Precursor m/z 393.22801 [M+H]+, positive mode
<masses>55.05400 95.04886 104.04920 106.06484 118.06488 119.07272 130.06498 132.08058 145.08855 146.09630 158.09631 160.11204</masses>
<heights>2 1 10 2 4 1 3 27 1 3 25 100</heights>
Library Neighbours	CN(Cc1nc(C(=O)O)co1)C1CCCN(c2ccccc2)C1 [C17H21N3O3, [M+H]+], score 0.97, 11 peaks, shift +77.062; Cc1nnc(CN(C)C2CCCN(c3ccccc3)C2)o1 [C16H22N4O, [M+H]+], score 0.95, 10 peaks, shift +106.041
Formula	C23H28N4O2
Precursor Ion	C23H29N4O2+
Smiles	CCn1c(CN(C)C2CCCN(c3ccccc3)C2)nc2cc(C(=O)O)ccc21
Instrument	Orbitrap ID-X
Collision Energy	60% (normalized)
